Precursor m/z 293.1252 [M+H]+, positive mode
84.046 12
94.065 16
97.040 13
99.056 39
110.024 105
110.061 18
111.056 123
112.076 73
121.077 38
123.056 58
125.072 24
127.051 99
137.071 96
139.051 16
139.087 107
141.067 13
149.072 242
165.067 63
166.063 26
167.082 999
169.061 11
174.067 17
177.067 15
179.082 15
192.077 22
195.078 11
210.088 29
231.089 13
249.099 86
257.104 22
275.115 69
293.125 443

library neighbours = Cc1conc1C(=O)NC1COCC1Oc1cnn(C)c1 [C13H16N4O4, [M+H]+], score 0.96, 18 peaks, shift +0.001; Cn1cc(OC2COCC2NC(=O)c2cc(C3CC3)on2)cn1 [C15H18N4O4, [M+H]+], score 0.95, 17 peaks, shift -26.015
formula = C13H16N4O4
smiles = O1CC(NC(=O)c2cc(C)on2)C(Oc2cnn(C)c2)C1
instrument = Bruker timsTOF Pro 2
collision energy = 20 eV
ccs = 165.4
